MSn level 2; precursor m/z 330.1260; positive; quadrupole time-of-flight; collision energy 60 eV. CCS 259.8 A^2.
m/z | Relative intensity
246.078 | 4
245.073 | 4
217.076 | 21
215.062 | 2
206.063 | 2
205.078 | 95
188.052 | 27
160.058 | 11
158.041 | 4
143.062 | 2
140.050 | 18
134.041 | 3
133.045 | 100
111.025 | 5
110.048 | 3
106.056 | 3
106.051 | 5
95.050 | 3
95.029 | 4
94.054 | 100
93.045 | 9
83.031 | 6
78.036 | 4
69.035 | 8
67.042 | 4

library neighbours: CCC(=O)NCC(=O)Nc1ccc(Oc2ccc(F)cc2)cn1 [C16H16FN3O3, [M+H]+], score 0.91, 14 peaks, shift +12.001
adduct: [M+H]+
candidate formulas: C12H19F4N3OS (+0.7 ppm), C17H16FN3O3 (+3.5 ppm), C13H15N9S (+4.9 ppm), C12H17ClFN7O (+6.1 ppm), C14H20FN3O3S (-6.7 ppm); 55 CHNOPSFCl formulas within 10 ppm
formula: C17H16FN3O3
groups: amide, benzene ring, pyridine, aryl fluoride
smiles: O=C(CNC(=O)C1CC1)Nc1ccc(Oc2ccc(F)cc2)cn1
